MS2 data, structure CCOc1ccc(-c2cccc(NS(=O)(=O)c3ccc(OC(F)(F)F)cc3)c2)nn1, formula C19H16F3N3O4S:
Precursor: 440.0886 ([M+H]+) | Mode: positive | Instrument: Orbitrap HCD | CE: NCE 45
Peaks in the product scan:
Small peaks (≤ 5 %): 440.0880 [C19H17F3N3O4S+]
Mid-size peaks (5–30 %): 160.0628, 412.0572 [C17H13F3N3O4S+]
Big peaks (> 30 %): 187.0738, 215.1052
